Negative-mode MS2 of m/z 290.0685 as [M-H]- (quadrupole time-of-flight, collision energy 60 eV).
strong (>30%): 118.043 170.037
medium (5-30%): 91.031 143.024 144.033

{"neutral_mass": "291.0756", "precursor_ion": "C15H8N5O2-", "fragments": "143.024 C8H3N2O-; 118.043 C6H4N3-", "formula": "C15H9N5O2", "rdbe": "14", "groups": "benzene ring, pyridine, pyrimidine", "smiles": "O=c1[nH]cnc2cc(-c3nc(-c4ccccn4)no3)ccc12"}
